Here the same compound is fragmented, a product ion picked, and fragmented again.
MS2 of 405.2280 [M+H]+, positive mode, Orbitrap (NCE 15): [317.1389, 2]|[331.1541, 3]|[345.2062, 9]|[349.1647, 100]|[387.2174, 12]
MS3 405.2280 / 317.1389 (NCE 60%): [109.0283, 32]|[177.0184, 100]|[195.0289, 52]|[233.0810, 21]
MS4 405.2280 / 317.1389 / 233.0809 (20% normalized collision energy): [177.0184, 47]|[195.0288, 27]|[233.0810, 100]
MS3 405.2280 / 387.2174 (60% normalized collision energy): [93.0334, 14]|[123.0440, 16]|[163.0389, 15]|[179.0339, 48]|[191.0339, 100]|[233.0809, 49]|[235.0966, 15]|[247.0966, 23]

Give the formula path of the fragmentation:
C23H33O6+, minus C5H12O gives C18H21O5+, minus C5H8O gives C13H13O4+
C23H33O6+, minus H2O gives C23H31O5+
FORMULA	C23H32O6
SMILES	C(C)CC(CC(=O)O)c1c(OC)c(CC=C(C)C)c(O)c2c1OC(C)C(C)C2=O
